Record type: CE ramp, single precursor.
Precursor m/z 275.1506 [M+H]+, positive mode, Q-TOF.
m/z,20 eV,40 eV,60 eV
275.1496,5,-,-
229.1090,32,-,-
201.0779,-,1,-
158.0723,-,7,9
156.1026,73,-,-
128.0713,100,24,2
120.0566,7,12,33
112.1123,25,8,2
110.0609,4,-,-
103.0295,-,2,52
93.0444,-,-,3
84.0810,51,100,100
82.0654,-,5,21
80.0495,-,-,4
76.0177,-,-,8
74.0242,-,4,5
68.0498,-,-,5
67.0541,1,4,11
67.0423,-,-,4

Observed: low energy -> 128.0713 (C6H10NO2+) base peak; high energy -> 84.0810 (C5H10N+) base peak.
fragments: 229.1090 C12H13N4O+; 156.1026 C8H14NO2+; 128.0713 C6H10NO2+; 120.0566 C6H6N3+; 112.1123 C7H14N+; 103.0295 C6H3N2+; 84.0810 C5H10N+; 82.0654 C5H8N+
formula: C14H18N4O2
smiles: CCOC(=O)N1CCC(Nc2ncccc2C#N)CC1
name: ethyl 4-[(3-cyanopyridin-2-yl)amino]piperidine-1-carboxylate
